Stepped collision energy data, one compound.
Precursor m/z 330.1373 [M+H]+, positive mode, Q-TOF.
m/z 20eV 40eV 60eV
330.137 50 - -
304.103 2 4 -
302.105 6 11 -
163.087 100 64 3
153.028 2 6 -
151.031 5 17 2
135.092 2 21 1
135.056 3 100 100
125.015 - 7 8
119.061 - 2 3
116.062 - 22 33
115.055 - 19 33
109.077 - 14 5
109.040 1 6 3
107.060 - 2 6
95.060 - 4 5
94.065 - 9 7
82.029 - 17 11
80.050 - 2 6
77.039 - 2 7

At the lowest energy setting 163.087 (C9H11N2O+) is the base peak; at the highest, 135.056 (C7H7N2O+) is.
1. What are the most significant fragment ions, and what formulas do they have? 302.105 C16H17ClN3O+, 163.087 C9H11N2O+, 151.031 C9H8Cl+, 135.092 C8H11N2+, 135.056 C7H7N2O+, 116.062 C9H8+, 115.055 C9H7+, 109.077 C6H9N2+
2. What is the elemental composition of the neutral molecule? C18H20ClN3O
3. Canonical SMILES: Cn1cc(C(=O)NC2CC2c2ccc(Cl)cc2)c(C2CCC2)n1
